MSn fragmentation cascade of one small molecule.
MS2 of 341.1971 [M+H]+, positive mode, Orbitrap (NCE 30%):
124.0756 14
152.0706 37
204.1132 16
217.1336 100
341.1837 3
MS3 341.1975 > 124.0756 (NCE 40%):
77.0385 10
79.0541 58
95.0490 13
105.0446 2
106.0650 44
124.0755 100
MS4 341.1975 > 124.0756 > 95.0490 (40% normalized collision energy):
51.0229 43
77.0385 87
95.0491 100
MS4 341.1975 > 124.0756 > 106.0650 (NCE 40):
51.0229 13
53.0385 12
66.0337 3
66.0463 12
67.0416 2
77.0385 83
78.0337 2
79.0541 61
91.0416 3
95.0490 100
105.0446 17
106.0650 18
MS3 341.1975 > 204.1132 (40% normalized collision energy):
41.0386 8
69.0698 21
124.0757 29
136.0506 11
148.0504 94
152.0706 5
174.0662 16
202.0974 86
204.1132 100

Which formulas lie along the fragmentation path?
C19H25N4O2+ -(C8H11NO)-> C11H14N3O+
Give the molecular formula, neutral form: C19H24N4O2. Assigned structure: Cc1cnc(C(=O)N2CCCCC2c2nnc(C3CCC3)o2)c(C)c1.
